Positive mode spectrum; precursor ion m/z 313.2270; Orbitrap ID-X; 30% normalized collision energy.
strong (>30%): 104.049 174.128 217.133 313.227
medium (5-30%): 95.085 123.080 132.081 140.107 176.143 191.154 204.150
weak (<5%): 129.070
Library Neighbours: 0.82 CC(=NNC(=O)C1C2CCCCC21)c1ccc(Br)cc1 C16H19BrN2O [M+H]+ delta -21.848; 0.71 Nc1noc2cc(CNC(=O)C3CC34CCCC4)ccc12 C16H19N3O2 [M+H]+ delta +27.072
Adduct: [M+H]+
Neutral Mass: 312.2202
Candidate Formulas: C20H28N2O (-1.4 ppm), C12H30ClFN6 (-2.3 ppm), C13H25FN8 (+3.5 ppm); 5 CHNOPSFCl formulas within 5 ppm
Formula: C20H28N2O
Fragments: 217.133 C13H17N2O+; 191.154 C12H19N2+; 176.143 C12H18N+; 174.128 C12H16N+; 140.107 C8H14NO+; 132.081 C9H10N+; 123.080 C8H11O+; 104.049 C7H6N+
Smiles: C(CCC)CC(=NNC(=O)C1C2CCCCC21)c1ccccc1
